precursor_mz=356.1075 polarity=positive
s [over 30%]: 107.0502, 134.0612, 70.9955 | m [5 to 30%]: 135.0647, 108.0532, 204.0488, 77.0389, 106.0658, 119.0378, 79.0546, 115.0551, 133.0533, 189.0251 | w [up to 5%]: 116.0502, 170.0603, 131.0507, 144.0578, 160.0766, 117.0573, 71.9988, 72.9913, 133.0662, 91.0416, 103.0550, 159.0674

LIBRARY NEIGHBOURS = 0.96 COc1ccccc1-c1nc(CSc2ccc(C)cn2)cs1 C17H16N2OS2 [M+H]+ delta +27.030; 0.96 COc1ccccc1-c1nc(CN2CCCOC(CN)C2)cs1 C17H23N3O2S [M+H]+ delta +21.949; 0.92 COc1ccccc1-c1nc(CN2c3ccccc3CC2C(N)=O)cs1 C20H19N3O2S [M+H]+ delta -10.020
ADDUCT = [M+H]+
FORMULA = C18H17N3O3S
FRAGMENTS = 204.0488 C11H10NOS+, 119.0378 C7H5NO+, 107.0502 C7H7O+, 79.0546 C6H7+, 77.0389 C6H5+
GROUPS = amide; methoxy; benzene ring; pyridine; thiazole
SMILES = CNC(=O)c1ccc(=O)n(Cc2csc(-c3ccccc3OC)n2)c1
INSTRUMENT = Bruker timsTOF Pro 2
COLLISION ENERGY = 60 eV
CCS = 184.2
